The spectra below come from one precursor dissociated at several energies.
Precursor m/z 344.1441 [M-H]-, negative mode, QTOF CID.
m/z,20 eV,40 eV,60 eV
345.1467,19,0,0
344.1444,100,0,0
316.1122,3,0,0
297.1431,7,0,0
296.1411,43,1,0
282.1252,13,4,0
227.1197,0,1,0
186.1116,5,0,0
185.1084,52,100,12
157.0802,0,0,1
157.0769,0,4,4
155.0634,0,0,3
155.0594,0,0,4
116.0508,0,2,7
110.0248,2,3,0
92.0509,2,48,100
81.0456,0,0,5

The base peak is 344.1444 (C18H22N3O2S-) when the collision energy is low and 92.0509 (C6H6N-) when it is high.
{"fragments": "296.1411 C17H18N3O2-, 282.1252 C16H16N3O2-, 185.1084 C12H13N2-, 92.0509 C6H6N-", "formula": "C18H23N3O2S", "smiles": "CCCc1c(C(=O)NCC2(O)CCSC2)cnn1-c1ccccc1", "name": "N-[(3-hydroxythiolan-3-yl)methyl]-1-phenyl-5-propyl-1H-pyrazole-4-carboxamide"}
